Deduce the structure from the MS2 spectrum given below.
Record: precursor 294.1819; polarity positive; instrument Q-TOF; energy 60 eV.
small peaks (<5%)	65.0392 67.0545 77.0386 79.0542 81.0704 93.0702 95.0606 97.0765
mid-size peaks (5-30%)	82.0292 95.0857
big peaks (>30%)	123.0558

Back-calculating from [M+H]+, 294.1819 - 1.0073 yields a neutral mass of 293.1746 Da.
Accurate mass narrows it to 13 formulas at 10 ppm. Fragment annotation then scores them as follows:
C15H23N3O3 +2.3 ppm, 100%
C13H28NO4P -3.3 ppm, 84%
C14H28ClNO3 -3.9 ppm, 74%
C13H20FN7 -6.1 ppm, 100%
While C15H23N3O3 and C13H20FN7 explain an equal share of the peaks, the assignment goes to C15H23N3O3 (+2.3 ppm, RDBE 6).
Product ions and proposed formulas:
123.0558 C6H7N2O+, loss of C9H17NO2
95.0857 C7H11+, loss of C8H13N3O3
82.0292 C4H4NO+, loss of C11H20N2O2
67.0545 C5H7+, loss of C10H17N3O3
Confirmed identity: methyl 2-(1,3-dimethyl-1H-pyrazole-4-amido)cycloheptane-1-carboxylate, C15H23N3O3, COC(=O)C1CCCCCC1NC(=O)c1cn(C)nc1C
